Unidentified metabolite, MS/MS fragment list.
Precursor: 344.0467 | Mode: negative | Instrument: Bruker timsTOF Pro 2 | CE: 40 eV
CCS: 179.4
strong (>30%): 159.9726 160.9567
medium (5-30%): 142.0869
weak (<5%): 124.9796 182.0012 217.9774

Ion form [M-H]-; neutral M computed as 344.0467 + 1.0073 = 345.0540.
105 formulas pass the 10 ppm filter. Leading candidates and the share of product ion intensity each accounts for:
C9H14F3N5O2S2 -0.4 ppm, 100%
C9H14F2N3O7P +0.7 ppm, 100%
C11H12FN5O5S -1.0 ppm, 100%
C15H17Cl2NO4 +1.5 ppm, 100%
Tie-break: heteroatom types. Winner C15H17Cl2NO4 (+1.5 ppm, RDBE 7); runner-up C9H14F3N5O2S2 needs more element kinds.
Explained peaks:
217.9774 C8H6Cl2NO2-, loss of C7H10O2
160.9567 C6H3Cl2O-, loss of C9H13NO3
142.0869 C7H12NO2-, loss of C8H4Cl2O2
124.9796 C6H2ClO-, loss of C9H14ClNO3
Bond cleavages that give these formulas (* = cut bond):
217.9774 *NC(=O)COc1ccc(Cl)cc1Cl
160.9567 *Oc1ccc(Cl)cc1Cl
142.0869 *NCC1(C(=O)O)CCCC1
ID: O=C(COc1ccc(Cl)cc1Cl)NCC1(C(=O)O)CCCC1  FORMULA: C15H17Cl2NO4
